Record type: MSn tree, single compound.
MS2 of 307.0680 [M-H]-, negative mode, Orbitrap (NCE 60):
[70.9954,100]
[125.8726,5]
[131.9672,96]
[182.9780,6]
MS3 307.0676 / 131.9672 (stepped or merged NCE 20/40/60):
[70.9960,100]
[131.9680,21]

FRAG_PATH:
C15H16ClN2OS-, minus C11H13NO gives C4H3ClNS-
FORMULA	C15H17ClN2OS
SMILES	Cc1nc(Cl)sc1C(=O)Nc1ccc(C(C)(C)C)cc1
